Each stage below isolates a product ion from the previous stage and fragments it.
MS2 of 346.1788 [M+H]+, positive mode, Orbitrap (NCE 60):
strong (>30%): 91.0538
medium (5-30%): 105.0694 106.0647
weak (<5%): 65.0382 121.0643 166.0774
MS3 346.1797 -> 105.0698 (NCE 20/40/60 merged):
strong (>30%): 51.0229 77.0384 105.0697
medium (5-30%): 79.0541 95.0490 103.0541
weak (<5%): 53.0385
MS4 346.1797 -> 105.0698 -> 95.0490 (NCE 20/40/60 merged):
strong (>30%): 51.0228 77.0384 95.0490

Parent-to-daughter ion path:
C23H24NO2+ -(C15H15NO2)-> C8H9+
Chemical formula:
C23H23NO2
Name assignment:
N,N-dibenzyl-2-phenoxypropanamide
Best-matching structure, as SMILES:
CC(Oc1ccccc1)C(=O)N(Cc1ccccc1)Cc1ccccc1
